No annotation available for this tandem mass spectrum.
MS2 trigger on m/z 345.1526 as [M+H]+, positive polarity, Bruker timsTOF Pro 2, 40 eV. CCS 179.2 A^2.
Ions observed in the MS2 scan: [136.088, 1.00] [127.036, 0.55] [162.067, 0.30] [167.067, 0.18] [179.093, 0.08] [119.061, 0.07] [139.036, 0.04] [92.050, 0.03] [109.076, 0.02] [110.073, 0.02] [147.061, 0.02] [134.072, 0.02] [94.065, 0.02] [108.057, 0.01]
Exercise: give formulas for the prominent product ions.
179.093 C8H11N4O+; 167.067 C10H9F2+; 162.067 C8H8N3O+; 139.036 C8H5F2+; 127.036 C7H5F2+; 119.061 C7H7N2+
Calculated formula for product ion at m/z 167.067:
C10H9F2+
Proposed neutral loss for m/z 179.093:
C10H8F2
What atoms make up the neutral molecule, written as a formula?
C18H18F2N4O
List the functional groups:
urea; benzene ring; aryl fluoride
Which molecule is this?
1-(6-cyclopropylpyridazin-3-yl)-3-[1-(2,6-difluorophenyl)cyclobutyl]urea
Give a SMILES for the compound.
O=C(Nc1ccc(C2CC2)nn1)NC1(c2c(F)cccc2F)CCC1
